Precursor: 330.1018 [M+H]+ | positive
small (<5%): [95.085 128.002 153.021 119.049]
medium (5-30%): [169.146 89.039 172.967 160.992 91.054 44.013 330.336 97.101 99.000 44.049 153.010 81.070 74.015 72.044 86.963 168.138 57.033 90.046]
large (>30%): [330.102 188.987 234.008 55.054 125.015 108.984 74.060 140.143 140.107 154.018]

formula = C16H21Cl2NO2
precursor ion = C16H22Cl2NO2+
fragments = 234.008 C9H10Cl2NO2+; 188.987 C8H7Cl2O+; 140.143 C9H18N+; 140.107 C8H14NO+; 125.015 C7H6Cl+; 108.984 C6H2Cl+; 74.060 C3H8NO+; 55.054 C4H7+
diagnostic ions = 125.015 = chlorobenzyl
groups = amide, benzene ring, aryl chloride
smiles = CC(Oc1ccc(Cl)cc1Cl)C(=O)NC1CCCCCC1
instrument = Orbitrap ID-X, MSn scans merged into one pseudo-MS2
collision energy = stepped or merged NCE 20/30/40/60
